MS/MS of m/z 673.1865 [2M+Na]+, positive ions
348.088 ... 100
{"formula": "C15H19NO5S", "precursor_ion": "C30H38N2NaO10S2+", "fragments": "348.088 C15H19NNaO5S+", "instrument": "Bruker timsTOF Pro 2", "collision_energy": "stepped 20/40/60 eV", "ccs": "240.2"}
